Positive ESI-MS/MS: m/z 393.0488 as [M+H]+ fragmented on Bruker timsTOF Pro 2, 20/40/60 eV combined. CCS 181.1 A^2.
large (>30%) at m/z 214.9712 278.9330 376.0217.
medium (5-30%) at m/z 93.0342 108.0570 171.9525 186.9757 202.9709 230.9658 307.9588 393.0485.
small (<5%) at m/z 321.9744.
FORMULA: C14H21BrN2O4S
SMILES: COc1cc(Br)c(S(=O)(=O)N2CCC(N)CC2C)cc1OC
